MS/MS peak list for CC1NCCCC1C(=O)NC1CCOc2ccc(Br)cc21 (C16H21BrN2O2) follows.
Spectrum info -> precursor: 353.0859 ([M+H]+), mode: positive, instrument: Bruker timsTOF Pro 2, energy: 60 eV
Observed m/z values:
+++ (above 30% of base peak):
131.050 [C9H7O+] 132.057 [C9H8O+]
++ (5-30%):
98.097 [C6H12N+] 100.076 [C5H10NO+] 104.062 [C8H8+] 210.976 [C9H8BrO+]
+ (below 5%):
78.047 [C6H6+] 103.055 [C8H7+]
CCS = 178.3
